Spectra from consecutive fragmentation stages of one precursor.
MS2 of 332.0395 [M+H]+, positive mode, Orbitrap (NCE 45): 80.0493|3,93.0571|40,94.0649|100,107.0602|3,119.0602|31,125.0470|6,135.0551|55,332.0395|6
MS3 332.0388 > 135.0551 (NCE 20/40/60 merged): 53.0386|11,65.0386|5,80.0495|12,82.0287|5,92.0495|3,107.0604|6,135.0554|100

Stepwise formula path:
C15H15BrN3O+ -(C8H8BrN)-> C7H7N2O+
{"formula": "C15H14BrN3O", "smiles": "CC(=NNC(=O)c1ccc(C)nc1)c1ccc(Br)cc1", "name": "p-Bromoacetophenone 6-methyl-3-pyridinecarbonylhydrazone"}
